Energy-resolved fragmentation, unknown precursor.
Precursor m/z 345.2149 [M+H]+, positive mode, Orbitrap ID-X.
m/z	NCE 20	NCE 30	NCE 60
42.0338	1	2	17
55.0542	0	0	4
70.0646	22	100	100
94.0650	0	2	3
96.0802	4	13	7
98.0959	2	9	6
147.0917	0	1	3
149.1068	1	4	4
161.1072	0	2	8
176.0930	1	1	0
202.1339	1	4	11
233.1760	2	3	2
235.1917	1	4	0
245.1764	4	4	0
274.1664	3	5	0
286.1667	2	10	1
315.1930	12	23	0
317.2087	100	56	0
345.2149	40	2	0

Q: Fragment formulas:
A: 202.1339 C12H16N3+, 96.0802 C6H10N+, 70.0646 C4H8N+, 42.0338 C2H4N+
Q: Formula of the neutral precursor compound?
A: C16H24N8O
Q: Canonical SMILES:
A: Cc1nc(C2CCN(C)CC2)c2n1CCN(C(=O)Cn1cnnn1)C2
